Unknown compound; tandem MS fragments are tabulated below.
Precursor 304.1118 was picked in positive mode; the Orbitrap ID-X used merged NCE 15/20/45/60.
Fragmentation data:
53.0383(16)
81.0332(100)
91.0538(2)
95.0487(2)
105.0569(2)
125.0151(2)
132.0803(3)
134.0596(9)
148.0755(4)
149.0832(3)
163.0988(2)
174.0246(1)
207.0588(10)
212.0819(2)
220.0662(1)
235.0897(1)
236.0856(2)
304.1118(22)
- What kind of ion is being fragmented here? [M+H]+
- PRECURSOR_FORMULA: C15H18N3O2S+
- What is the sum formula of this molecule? C15H17N3O2S
- Double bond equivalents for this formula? 9
- Structural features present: methoxy; benzene ring; furan
- Top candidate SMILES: COc1ccc(C(C)=NNC(=S)NCc2ccco2)cc1
